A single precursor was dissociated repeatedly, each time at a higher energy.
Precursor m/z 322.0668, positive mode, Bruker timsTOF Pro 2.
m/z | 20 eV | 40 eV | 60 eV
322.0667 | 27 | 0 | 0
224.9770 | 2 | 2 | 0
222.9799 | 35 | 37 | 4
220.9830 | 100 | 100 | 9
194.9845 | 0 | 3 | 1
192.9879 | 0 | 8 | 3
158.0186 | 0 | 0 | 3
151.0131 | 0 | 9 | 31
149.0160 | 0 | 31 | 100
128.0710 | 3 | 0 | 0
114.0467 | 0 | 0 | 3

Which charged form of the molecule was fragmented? [M+H]+
Can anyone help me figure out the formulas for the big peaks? 220.9830 C11H6ClOS+
Q: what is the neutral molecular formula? C16H16ClNO2S
Q: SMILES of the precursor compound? O=C(NCC1CCCO1)c1ccc(-c2ccc(Cl)cc2)s1
